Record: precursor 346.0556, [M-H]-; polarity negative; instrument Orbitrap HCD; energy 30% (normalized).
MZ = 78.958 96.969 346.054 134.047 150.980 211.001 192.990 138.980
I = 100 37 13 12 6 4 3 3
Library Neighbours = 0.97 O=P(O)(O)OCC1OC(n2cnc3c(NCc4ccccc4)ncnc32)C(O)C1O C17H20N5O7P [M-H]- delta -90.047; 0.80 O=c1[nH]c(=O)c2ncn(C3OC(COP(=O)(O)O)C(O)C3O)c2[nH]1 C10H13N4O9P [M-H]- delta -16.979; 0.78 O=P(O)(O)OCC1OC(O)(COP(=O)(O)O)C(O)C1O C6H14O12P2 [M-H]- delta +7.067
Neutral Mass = 347.0631
Formula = C10H14N5O7P
Fragments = 211.001 C5H8O7P-; 150.980 C3H4O5P-; 134.047 C5H4N5-; 96.969 H2O4P-; 78.958 O3P-
Diagnostic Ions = 134.047 = deprotonated adenine, 96.969 = dihydrogen phosphate, 78.958 = metaphosphate
Class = Purine ribonucleotides
Smiles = Nc1ncnc2c1ncn2C1OC(COP(=O)(O)O)C(O)C1O
Name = 5'-adenylic acid
Reported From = Homo sapiens, Caenorhabditis elegans and 2 more
